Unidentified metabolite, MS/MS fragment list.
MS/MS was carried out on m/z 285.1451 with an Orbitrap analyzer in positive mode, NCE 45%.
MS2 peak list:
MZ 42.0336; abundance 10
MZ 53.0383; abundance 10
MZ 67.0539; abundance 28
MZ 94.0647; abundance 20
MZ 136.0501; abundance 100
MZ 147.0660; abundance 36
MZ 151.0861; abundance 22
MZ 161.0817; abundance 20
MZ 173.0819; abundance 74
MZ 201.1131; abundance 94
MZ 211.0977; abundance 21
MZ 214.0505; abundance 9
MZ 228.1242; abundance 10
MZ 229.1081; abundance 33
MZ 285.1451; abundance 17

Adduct [M+H]+ -> M = 285.1451 - 1.0073 = 284.1378 Da
For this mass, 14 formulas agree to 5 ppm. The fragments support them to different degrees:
C14H24N2S2 -0.9 ppm, 21%
C10H21FN2O6 -1.9 ppm, 15%
C9H16F4N6 +2.0 ppm, 40%
C13H20N2O5 +2.1 ppm, 19%
C14H16N6O -2.6 ppm, 98%
Assigned: C14H16N6O; ppm error -2.6; rings + double bonds 10.
Top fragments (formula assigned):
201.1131 C11H13N4+, loss of C3H4N2O
173.0819 C9H9N4+, loss of C5H8N2O
161.0817 C8H9N4+, loss of C6H8N2O
151.0861 C8H11N2O+, loss of C6H6N4
147.0660 C7H7N4+, loss of C7H10N2O
136.0501 C6H6N3O+, loss of C8H11N3
67.0539 C5H7+, loss of C9H10N6O
Parts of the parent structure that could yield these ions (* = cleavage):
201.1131 *C1CCCN(c2ncnc3[nH]ccc23)C1
151.0861 *CCCC(C*)c1nc(C)no1
The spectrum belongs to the C14H16N6O compound Cc1noc(C2CCCN(c3ncnc4[nH]ccc34)C2)n1.
